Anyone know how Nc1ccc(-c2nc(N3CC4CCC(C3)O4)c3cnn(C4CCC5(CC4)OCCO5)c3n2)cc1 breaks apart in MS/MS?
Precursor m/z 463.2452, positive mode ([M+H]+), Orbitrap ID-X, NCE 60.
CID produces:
peaks <- data.frame(mass_to_charge = c(323.161, 97.064, 79.054, 141.090, 305.151, 463.245, 55.018),
  RelativeIntensity = c(100, 41, 6, 4, 3, 2, 2))
